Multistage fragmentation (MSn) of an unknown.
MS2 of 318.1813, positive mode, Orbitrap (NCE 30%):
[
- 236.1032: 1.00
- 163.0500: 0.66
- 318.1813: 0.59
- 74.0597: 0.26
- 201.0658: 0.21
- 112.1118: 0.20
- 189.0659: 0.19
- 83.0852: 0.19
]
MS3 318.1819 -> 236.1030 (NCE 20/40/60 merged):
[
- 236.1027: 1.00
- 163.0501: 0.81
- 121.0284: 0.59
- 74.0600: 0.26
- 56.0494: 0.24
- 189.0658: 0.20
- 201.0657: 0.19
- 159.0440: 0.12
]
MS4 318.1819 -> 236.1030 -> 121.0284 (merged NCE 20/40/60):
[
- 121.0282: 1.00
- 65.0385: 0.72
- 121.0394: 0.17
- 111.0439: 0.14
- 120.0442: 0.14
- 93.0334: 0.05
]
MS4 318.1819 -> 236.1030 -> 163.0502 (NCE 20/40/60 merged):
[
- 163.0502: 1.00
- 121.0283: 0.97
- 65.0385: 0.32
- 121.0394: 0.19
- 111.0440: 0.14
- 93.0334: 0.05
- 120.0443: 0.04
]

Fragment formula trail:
C17H24N3O3+ -(C6H10)-> C11H14N3O3+ -(C3H7NO)-> C8H7N2O2+
ADDUCT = [M+H]+
FORMULA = C17H23N3O3
SMILES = OC(CNC1CCCCC1)COc1ccc(-c2nnco2)cc1
NAME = 1-(cyclohexylamino)-3-[4-(1,3,4-oxadiazol-2-yl)phenoxy]propan-2-ol
